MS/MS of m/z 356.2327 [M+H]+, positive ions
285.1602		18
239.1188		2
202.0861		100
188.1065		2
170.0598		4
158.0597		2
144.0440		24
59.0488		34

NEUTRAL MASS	355.2260
CANDIDATE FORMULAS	C11H27F2N9O2 (-0.4 ppm), C21H29N3O2 (-1.6 ppm), C14H26FN9O (+2.8 ppm), C18H30FN3O3 (-4.8 ppm); 15 CHNOPSFCl formulas within 5 ppm
FORMULA	C21H29N3O2
SMILES	c1ccc2c(c1)c(C(=O)N1CCCC1CN1CCCC1)cn2CCOC
INSTRUMENT	Orbitrap ID-X
COLLISION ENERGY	NCE 60%
